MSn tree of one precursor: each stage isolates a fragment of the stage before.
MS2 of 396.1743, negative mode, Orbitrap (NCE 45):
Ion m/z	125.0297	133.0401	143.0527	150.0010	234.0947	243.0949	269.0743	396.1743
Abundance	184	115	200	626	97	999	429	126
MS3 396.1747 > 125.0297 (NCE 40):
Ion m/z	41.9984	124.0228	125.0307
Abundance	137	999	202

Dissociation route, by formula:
C22H26N3O2S- -(C16H19N2O2)-> C6H7NS-
Adduct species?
[M-H]-
Formula:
C22H27N3O2S
Enter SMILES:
NC(=O)c1c(NC(=O)C2CCCCC2)sc2c1CCN(Cc1ccccc1)C2
